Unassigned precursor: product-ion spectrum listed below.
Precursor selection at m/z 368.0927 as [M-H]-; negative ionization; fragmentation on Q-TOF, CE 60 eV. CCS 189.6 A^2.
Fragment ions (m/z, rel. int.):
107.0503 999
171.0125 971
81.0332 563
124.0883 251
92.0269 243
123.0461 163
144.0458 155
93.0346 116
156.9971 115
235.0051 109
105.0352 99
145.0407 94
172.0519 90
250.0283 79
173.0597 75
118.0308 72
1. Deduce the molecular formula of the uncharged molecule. C15H19N3O6S
2. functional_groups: carboxylic acid; methoxy; aniline nitrogen; sulfonamide; benzene ring; pyrazole
3. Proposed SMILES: COc1cc(S(=O)(=O)Nc2ccn(C(C)C)n2)cc(C(=O)O)c1OC
